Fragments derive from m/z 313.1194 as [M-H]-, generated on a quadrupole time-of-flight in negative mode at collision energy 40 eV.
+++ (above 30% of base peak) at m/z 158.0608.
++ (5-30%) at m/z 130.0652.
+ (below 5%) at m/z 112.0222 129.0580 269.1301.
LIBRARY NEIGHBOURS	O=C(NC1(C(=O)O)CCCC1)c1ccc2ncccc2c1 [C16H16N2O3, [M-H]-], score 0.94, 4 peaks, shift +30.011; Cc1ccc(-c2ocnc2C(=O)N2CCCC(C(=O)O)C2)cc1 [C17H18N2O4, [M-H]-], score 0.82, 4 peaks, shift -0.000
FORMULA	C17H18N2O4
RDBE	10
SMILES	O=C(O)C1CCCN(C(=O)c2ccc(-c3ccco3)nc2C)C1
